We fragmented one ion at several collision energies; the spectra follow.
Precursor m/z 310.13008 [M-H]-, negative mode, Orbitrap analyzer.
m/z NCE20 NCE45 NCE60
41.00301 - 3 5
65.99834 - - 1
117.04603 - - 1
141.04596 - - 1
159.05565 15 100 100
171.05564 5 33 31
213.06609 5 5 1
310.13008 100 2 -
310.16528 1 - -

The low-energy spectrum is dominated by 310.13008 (C16H16N5O2-), the high-energy spectrum by 159.05565 (C9H7N2O-).
{"fragments": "171.05564 C10H7N2O-; 159.05565 C9H7N2O-", "formula": "C16H17N5O2", "smiles": "Cn1cc(NC(=O)CCCc2nc(=O)c3ccccc3[nH]2)cn1"}
